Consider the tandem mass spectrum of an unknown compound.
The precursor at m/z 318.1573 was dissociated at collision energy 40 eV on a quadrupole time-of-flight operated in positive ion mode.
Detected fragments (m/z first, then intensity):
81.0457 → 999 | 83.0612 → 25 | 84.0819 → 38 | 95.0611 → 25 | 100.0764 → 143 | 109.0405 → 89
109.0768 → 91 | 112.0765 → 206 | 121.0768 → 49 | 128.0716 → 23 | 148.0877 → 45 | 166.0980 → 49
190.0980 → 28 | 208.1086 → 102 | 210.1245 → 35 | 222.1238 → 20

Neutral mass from [M+H]+: 318.1573 - 1.0073 = 317.1500 Da.
Exam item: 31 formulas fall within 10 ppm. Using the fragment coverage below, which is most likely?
C12H20FN5O4 +0.3 ppm, 99%
C13H24N3O4P -1.3 ppm, 99%
C15H19N5O3 +3.9 ppm, 100%
C9H20N9O2P +7.1 ppm, 100%
Result: C15H19N5O3 (+3.9 ppm, RDBE 9). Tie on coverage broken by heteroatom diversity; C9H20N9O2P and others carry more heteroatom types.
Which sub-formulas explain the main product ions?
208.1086 C10H14N3O2+, loss of C5H6N2O
166.0980 C8H12N3O+, loss of C7H8N2O2
148.0877 C8H10N3+, loss of C7H10N2O3
121.0768 C7H9N2+, loss of C8H11N3O3
112.0765 C6H10NO+, loss of C9H10N4O2
109.0768 C6H9N2+, loss of C9H11N3O3
109.0405 C5H5N2O+, loss of C10H15N3O2
100.0764 C5H10NO+, loss of C10H10N4O2; methylene-morpholinium
81.0457 C4H5N2+, loss of C11H15N3O3
Fragment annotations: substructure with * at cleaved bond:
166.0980 *C(C)CN(*)C(=O)Cn1cccn1
100.0764 *C1CN(*)CC(C)O1
81.0457 *Cn1cccn1
The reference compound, CC1CN(C(=O)Cn2cccn2)CC(c2nc(C3CC3)no2)O1, has the formula C15H19N5O3.
